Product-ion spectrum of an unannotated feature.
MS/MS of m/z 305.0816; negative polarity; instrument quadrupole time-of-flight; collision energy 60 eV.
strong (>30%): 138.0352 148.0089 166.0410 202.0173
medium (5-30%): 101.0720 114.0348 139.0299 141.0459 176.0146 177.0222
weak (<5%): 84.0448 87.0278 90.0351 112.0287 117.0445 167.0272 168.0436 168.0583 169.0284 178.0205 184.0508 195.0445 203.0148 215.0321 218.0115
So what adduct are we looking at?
[M-H]-
What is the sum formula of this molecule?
C14H15ClN4O2
Best-matching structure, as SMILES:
CNC(=O)C(C)NC(=O)c1c[nH]nc1-c1cccc(Cl)c1
